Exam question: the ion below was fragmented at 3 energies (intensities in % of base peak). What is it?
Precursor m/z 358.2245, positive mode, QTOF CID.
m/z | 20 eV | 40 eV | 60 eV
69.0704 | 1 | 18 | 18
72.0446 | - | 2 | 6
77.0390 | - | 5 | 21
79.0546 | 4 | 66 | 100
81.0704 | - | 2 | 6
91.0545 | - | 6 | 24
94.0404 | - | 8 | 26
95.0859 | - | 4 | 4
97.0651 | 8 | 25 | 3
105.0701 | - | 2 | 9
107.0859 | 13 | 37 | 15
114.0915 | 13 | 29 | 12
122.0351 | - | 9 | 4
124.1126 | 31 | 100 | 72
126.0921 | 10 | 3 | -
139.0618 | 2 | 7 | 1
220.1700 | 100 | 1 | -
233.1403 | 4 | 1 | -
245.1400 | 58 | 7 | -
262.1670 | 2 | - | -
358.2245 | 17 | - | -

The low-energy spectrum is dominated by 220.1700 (C14H22NO+), the high-energy spectrum by 79.0546 (C6H7+).
Adduct	[M+H]+
Fragments	245.1400 C13H17N4O+, 220.1700 C14H22NO+, 126.0921 C7H12NO+, 124.1126 C8H14N+, 114.0915 C6H12NO+, 107.0859 C8H11+, 97.0651 C6H9O+, 94.0404 C4H4N3+
Formula	C19H27N5O2
Smiles	CC1CC(C(=O)N2CCC(NC(=O)c3nccnc3N)C23CCCC3)C1
Name	3-amino-N-[1-(3-methylcyclobutanecarbonyl)-1-azaspiro[4.4]nonan-4-yl]pyrazine-2-carboxamide
